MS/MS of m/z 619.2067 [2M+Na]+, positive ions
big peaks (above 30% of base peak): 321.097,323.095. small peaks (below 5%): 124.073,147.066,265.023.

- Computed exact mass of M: 298.1084
- What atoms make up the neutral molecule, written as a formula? C14H19ClN2O3
- Molecular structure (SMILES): COc1cc(Cl)ccc1CNC(=O)N1CCCC(O)C1
- Instrument: Bruker timsTOF Pro 2
- Which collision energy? 60 eV
- CCS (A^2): 228.1
